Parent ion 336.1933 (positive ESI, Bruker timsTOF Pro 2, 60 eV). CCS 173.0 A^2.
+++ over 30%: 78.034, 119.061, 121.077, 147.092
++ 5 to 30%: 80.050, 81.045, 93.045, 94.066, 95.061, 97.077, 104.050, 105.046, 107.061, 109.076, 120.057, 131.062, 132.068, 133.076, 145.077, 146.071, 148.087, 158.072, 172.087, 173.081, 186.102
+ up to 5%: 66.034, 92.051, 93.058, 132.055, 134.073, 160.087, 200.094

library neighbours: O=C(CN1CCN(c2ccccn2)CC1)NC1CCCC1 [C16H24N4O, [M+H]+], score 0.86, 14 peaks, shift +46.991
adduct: [M+H]+
formula: C18H21N7
precursor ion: C18H22N7+
smiles: C1CN(c2ccccn2)CCN1c1cncc(-n2nc(C)cc2C)n1
